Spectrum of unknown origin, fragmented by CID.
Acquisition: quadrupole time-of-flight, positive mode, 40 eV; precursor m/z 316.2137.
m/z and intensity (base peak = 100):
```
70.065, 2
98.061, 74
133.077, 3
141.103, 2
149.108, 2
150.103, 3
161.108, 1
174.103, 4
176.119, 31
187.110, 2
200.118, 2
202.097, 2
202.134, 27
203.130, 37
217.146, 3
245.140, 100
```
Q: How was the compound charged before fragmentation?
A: [M+H]+
Q: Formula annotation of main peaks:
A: 245.140 C13H17N4O+, 203.130 C11H15N4+, 98.061 C5H8NO+
Q: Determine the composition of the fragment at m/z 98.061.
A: C5H8NO+
Q: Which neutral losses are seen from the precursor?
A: C4H9N (pyrrolidine) to 245.140
Q: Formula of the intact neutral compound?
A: C17H25N5O
Q: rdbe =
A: 8
Q: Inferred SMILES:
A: C(=O)(N1CCCC1)N1CCN(c2ncc3c(n2)CCCC3)CC1
